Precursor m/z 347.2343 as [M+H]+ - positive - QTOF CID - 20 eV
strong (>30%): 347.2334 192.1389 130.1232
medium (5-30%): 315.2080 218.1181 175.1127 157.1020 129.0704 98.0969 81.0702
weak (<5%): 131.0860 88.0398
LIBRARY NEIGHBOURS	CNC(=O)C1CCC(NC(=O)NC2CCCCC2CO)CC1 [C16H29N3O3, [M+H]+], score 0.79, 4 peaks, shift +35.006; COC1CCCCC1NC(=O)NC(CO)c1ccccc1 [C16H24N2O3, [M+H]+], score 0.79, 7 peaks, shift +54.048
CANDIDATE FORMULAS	C18H27FN6 (-3.2 ppm), C20H30N2O3 (+4.0 ppm), C17H34N2O3S (-5.7 ppm), C15H31ClN6O (+6.5 ppm), C15H30F4N2O2 (+7.7 ppm); 20 CHNOPSFCl formulas within 10 ppm
FORMULA	C20H30N2O3
FRAGMENTS	315.2080 C19H27N2O2+, 192.1389 C12H18NO+, 175.1127 C12H15O+, 157.1020 C12H13+, 130.1232 C7H16NO+, 129.0704 C10H9+, 98.0969 C6H12N+, 81.0702 C6H9+
SMILES	COCC1(CNC(=O)NCC2(c3ccccc3)CCOCC2)CCC1
